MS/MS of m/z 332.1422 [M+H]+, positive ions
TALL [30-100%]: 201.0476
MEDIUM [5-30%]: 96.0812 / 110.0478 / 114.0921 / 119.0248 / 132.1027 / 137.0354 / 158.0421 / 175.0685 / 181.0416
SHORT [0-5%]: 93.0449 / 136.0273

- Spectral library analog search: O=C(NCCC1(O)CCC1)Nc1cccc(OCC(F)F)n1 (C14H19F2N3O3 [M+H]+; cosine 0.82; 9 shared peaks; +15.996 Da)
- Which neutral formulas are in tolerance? C14H19F2N3O4 (+1.7 ppm), C12H16F3N7O (-5.8 ppm), C16H26ClNO2S (-7.1 ppm), C12H19ClFN7O (+7.7 ppm); 53 CHNOPSFCl formulas within 10 ppm
- Which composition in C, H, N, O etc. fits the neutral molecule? C14H19F2N3O4
- Assign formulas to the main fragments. 201.0476 C8H7F2N2O2+, 175.0685 C7H9F2N2O+, 158.0421 C7H6F2NO+, 132.1027 C6H14NO2+, 114.0921 C6H12NO+, 110.0478 C5H6N2O+, 96.0812 C6H10N+, 93.0449 C5H5N2+
- Title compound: N-[6-(2,2-difluoroethoxy)pyridin-2-yl]-2,4-bis(hydroxymethyl)pyrrolidine-1-carboxamide
- Structure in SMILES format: O=C(Nc1cccc(OCC(F)F)n1)N1CC(CO)CC1CO
- Which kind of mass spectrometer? Bruker timsTOF Pro 2
- Collision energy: 40 eV
- Collision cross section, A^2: 175.6
